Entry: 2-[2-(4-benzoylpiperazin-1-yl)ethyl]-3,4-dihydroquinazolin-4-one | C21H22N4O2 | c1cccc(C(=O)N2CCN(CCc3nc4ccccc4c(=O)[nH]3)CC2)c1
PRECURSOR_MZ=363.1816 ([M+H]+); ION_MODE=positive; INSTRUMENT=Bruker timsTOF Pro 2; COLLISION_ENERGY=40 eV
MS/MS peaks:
> 30 %: 105.0341 [C7H5O+] 203.1186 [C12H15N2O+]
5–30 %: 77.0390 [C6H5+] 148.0766 [C9H10NO+] 174.0923 [C11H12NO+]
CCS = 192.6
